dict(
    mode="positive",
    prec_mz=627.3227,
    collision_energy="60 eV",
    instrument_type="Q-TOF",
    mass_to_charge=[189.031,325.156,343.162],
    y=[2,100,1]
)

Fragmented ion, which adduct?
[2M+Na]+
Which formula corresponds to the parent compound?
C14H26N2O3S
Write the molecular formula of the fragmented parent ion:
C28H52N4NaO6S2+
Detected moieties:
sulfonamide, morpholine
Structure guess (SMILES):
CC1(C)C2CCC1(C)C(NS(=O)(=O)N1CCOCC1)C2
